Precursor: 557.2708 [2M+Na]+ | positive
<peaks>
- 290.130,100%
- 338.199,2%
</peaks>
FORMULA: C13H21N3OS
FRAGMENTS: 290.130 C13H21N3NaOS+
RDBE: 5
INSTRUMENT: Bruker timsTOF Pro 2
COLLISION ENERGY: 20 eV
CCS: 251.4
